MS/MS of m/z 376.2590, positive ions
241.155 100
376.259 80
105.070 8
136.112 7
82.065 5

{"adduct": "[M+H]+", "neutral_mass": "375.2522", "formula": "C21H33N3O3", "precursor_ion": "C21H34N3O3+", "smiles": "CCOC1CC(CNC(=O)N(C)Cc2cccc(C)c2)(N2CCOCC2)C1", "instrument": "Orbitrap ID-X", "collision_energy": "20% (normalized)"}
